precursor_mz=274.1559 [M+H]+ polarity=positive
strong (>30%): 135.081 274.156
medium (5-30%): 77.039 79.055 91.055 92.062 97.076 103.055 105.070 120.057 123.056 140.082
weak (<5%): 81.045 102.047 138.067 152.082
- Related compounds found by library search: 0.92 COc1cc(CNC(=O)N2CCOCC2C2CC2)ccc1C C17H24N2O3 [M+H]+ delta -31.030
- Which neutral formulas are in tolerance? C7H21ClFN7O (+2.2 ppm), C15H19N3O2 (+3.3 ppm), C14H24ClNO2 (-3.4 ppm), C12H23ClF3N (+5.5 ppm), C10H17F2N7 (-10.0 ppm); 14 CHNOPSFCl formulas within 10 ppm
- Formula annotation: C15H19N3O2
- Molecular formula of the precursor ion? C15H20N3O2+
- Structure, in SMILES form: c1(C)ccc(CNC(=O)c2cc(C)nn2C)cc1OC
- Instrument: Bruker timsTOF Pro 2
- Collision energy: 20/40/60 eV combined
- CCS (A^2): 175.3
